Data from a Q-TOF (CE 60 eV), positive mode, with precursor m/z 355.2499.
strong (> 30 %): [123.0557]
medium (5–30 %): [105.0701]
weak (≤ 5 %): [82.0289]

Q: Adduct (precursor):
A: [M+H]+
Q: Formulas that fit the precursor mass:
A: C13H32ClFN8 (+1.1 ppm), C21H30N4O (+1.9 ppm), C17H35FO6 (+2.4 ppm), C11H28F2N10O (+3.0 ppm), C14H27FN10 (+6.2 ppm); 23 CHNOPSFCl formulas within 10 ppm
Q: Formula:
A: C21H30N4O
Q: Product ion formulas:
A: 123.0557 C6H7N2O+, 105.0701 C8H9+
Q: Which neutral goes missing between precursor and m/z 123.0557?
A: C15H24N2
Q: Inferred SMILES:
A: Cc1nn(C)cc1C(=O)NCc1ccccc1CN1CC(C)CC(C)C1
Q: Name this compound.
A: N-({2-[(3,5-dimethylpiperidin-1-yl)methyl]phenyl}methyl)-1,3-dimethyl-1H-pyrazole-4-carboxamide
